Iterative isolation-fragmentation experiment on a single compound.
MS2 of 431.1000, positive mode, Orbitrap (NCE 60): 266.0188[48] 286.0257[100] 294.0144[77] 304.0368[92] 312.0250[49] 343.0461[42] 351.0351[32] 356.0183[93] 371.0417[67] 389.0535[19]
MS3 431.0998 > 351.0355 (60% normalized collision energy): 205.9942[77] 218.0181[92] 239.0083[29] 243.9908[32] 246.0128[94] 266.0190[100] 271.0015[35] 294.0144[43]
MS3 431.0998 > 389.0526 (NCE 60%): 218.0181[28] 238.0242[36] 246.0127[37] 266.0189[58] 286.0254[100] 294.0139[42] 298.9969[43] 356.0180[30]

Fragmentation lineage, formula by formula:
C17H18F3N4O4S+ -(C3H9FO)-> C14H9F2N4O3S+
C17H18F3N4O4S+ -(C3H6)-> C14H12F3N4O4S+
- Ionization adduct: [M+H]+
- Based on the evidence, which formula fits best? C17H17F3N4O4S
- Which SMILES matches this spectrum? Cc1[nH]nc(C(F)(F)F)c1Cc1sc2c(c1C(=O)O)c(=O)n(C)c(=O)n2C(C)C
